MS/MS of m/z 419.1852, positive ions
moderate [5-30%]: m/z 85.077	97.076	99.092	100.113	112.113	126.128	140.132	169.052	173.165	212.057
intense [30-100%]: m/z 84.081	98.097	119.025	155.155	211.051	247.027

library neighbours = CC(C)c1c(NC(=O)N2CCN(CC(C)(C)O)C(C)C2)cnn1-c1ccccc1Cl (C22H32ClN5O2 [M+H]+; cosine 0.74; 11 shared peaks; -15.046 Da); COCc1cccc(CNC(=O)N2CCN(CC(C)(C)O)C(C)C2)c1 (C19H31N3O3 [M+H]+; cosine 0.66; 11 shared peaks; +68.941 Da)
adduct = [M+H]+
candidate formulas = C13H29Cl2FN8O2 (+1.1 ppm), C21H27ClN4O3 (+1.8 ppm), C21H35ClO2S2 (+2.9 ppm), C18H33ClF2O4S (+5.5 ppm), C26H27ClN2O (-7.8 ppm); 149 CHNOPSFCl formulas within 10 ppm
formula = C21H27ClN4O3
groups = alcohol; tertiary amine; urea; benzene ring; pyridine; piperazine; aryl chloride
smiles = c1c(NC(=O)N2CCN(CC(C)(C)O)C(C)C2)ccnc1Oc1ccccc1Cl
instrument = Bruker timsTOF Pro 2
collision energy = 60 eV
ccs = 201.3
